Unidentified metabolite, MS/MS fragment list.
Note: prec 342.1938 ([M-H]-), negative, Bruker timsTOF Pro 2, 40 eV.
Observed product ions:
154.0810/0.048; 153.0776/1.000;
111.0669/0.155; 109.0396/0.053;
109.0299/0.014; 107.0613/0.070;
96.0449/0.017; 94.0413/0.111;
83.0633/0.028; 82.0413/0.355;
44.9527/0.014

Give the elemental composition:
C18H25N5O2
Any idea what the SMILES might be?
Cn1nncc1CNC(=O)CC1(O)CCCN(Cc2ccccc2)C1
State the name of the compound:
2-(1-benzyl-3-hydroxypiperidin-3-yl)-N-[(1-methyl-1H-1,2,3-triazol-5-yl)methyl]acetamide
